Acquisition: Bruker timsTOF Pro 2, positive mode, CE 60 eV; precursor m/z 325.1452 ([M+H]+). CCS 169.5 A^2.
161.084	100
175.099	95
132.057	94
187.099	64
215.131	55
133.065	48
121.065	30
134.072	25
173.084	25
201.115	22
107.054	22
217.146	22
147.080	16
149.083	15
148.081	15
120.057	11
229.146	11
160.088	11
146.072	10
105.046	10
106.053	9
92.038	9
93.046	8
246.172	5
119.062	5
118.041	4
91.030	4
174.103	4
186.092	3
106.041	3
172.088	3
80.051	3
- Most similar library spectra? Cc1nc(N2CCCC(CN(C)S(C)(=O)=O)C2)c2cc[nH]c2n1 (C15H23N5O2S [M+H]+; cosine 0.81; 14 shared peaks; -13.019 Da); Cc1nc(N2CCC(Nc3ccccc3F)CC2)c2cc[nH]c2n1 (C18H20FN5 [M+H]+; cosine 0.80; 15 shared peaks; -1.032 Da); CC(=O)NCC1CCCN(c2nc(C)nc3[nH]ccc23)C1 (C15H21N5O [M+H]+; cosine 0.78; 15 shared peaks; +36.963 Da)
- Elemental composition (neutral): C13H20N6O2S
- What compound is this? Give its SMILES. Cc1nc(N2CCCC(CNS(N)(=O)=O)C2)c2cc[nH]c2n1
